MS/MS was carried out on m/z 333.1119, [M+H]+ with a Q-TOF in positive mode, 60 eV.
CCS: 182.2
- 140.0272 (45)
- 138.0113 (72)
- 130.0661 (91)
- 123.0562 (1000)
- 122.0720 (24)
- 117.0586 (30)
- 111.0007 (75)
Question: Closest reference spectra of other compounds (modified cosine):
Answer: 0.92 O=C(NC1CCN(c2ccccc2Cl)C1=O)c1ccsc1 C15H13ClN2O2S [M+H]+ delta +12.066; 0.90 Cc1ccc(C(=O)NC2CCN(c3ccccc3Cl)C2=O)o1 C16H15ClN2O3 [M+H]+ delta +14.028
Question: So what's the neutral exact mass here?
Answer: 332.1040
Question: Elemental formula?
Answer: C16H17ClN4O2
Question: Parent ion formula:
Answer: C16H18ClN4O2+
Question: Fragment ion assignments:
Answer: 140.0272 C7H7ClN+, 138.0113 C7H5ClN+, 130.0661 C9H8N+, 123.0562 C6H7N2O+, 111.0007 C6H4Cl+
Question: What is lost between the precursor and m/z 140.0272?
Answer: C9H11N3O2
Question: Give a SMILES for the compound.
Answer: Cc1cc(C(=O)NC2CCN(c3ccc(Cl)cc3)C2=O)nn1C
